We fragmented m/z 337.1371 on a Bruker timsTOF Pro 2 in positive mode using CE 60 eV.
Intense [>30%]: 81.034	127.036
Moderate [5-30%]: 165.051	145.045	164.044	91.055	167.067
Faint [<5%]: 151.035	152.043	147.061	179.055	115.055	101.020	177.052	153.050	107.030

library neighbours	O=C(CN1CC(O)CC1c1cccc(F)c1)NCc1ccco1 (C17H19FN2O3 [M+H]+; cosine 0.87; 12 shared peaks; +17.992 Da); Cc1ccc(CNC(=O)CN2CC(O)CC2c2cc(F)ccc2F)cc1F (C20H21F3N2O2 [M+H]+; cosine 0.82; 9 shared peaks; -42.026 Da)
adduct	[M+H]+
neutral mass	336.1285
formula	C17H18F2N2O3
precursor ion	C17H19F2N2O3+
fragments	179.055 C10H7F2N+, 167.067 C10H9F2+, 165.051 C10H7F2+, 164.044 C10H6F2+, 152.043 C9H6F2+, 151.035 C9H5F2+, 147.061 C10H8F+, 127.036 C7H5F2+
name	2-[2-(3,4-difluorophenyl)-4-hydroxypyrrolidin-1-yl]-N-[(furan-2-yl)methyl]acetamide
smiles	O=C(CN1CC(O)CC1c1ccc(F)c(F)c1)NCc1ccco1
